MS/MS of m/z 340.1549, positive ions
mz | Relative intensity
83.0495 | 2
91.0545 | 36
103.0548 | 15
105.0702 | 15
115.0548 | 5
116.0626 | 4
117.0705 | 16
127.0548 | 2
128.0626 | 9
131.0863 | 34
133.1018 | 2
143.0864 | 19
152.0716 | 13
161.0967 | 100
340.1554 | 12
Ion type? [M+H]+
Formulas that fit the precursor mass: C20H21NO4 (+1.7 ppm), C15H22ClN5O2 (+4.2 ppm), C18H20F3NO2 (+8.9 ppm), C16H17N7O2 (+9.6 ppm); 46 CHNOPSFCl formulas within 10 ppm
What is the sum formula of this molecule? C20H21NO4
Fragment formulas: 161.0967 C11H13O+, 152.0716 C8H10NO2+, 143.0864 C11H11+, 131.0863 C10H11+, 117.0705 C9H9+, 105.0702 C8H9+, 103.0548 C8H7+, 91.0545 C7H7+
Compound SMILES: O=C(Nc1cccc2c1OCCO2)C1(c2ccccc2)CCOCC1
Identify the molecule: N-(2,3-dihydro-1,4-benzodioxin-5-yl)-4-phenyloxane-4-carboxamide
Instrument: Bruker timsTOF Pro 2
Which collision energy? 20/40/60 eV combined
CCS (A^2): 175.2
